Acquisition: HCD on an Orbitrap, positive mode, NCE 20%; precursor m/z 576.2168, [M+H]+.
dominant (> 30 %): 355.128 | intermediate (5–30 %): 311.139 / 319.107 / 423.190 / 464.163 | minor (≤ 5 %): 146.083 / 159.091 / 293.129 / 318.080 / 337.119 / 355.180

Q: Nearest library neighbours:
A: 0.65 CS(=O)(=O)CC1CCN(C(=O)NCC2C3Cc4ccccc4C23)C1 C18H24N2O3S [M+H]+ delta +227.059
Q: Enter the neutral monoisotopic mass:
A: 575.2090
Q: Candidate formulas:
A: C31H30F5NO4 (0.0 ppm), C31H33N3O6S (+0.9 ppm), C19H35ClFN7O10 (-4.0 ppm), C16H38FN5O14S (-4.3 ppm), C16H40ClFN7O8PS (+4.5 ppm); 265 CHNOPSFCl formulas within 5 ppm
Q: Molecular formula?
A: C31H33N3O6S
Q: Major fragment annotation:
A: 464.163 C25H26N3O4S+; 319.107 C19H15N2O3+; 318.080 C16H16NO4S+; 311.139 C18H19N2O3+; 293.129 C18H17N2O2+; 159.091 C10H11N2+
Q: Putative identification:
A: zafirlukast
Q: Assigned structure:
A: COc1cc(C(=O)NS(=O)(=O)c2ccccc2C)ccc1Cc1cn(C)c2ccc(NC(=O)OC3CCCC3)cc12
